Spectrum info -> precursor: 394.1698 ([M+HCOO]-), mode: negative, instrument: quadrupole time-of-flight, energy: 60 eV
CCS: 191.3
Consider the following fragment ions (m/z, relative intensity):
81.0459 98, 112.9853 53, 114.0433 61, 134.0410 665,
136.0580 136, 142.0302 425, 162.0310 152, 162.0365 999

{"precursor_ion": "C18H22F2N5O3-", "formula": "C17H21F2N5O", "rdbe": "9", "smiles": "Cn1cnnc1C1CCN(C(=O)NCc2ccc(C(F)F)cc2)CC1"}
